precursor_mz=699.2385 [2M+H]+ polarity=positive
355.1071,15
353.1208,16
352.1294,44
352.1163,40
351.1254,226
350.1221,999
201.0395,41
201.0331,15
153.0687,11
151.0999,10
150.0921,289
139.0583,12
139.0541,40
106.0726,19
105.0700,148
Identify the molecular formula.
C18H20FNO3S
Structure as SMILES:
Cc1cccc(CC(=O)NC(C)c2ccc(S(C)(=O)=O)c(F)c2)c1
MS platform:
Bruker timsTOF Pro 2
CE:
20/40/60 eV combined
CCS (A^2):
250.2
